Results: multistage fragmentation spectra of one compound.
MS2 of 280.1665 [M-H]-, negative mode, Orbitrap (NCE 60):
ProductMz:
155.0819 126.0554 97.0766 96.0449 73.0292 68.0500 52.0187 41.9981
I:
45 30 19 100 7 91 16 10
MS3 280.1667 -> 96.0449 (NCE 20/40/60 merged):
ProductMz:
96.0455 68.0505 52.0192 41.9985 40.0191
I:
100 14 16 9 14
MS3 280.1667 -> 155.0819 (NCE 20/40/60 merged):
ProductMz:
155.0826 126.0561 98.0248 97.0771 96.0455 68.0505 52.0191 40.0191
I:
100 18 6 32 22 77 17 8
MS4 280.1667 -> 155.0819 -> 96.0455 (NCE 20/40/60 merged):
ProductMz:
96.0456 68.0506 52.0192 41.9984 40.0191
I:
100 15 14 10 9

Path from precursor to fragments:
C14H22N3O3- -(C9H16N2O2)-> C5H6NO-
C14H22N3O3- -(C7H11NO)-> C7H11N2O2- -(C2H5NO)-> C5H6NO-
What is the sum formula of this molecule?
C14H23N3O3
Give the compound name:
N-cyclohexyl-3-oxo-1-oxa-4,8-diazaspiro[4.5]decane-8-carboxamide
What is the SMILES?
O=C1COC2(CCN(C(=O)NC3CCCCC3)CC2)N1
